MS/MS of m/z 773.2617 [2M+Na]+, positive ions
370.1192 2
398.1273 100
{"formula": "C17H21N5O3S", "instrument": "Bruker timsTOF Pro 2", "collision_energy": "20/40/60 eV combined", "ccs": "261.1"}
